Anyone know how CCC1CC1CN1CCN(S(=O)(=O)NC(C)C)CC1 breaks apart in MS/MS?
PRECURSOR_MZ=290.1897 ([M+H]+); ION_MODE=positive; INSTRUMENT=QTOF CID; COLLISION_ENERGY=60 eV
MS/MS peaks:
strong (>30%): 87.0923 [C4H11N2+]
medium (5-30%): 70.0659 [C4H8N+] 79.0559 83.0598 [C4H7N2+] 85.0766 [C4H9N2+]
weak (<5%): 84.0796 [C5H10N+] 110.0850 [C6H10N2+] 127.1229 [C7H15N2+]
Ion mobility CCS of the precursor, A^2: 168.1
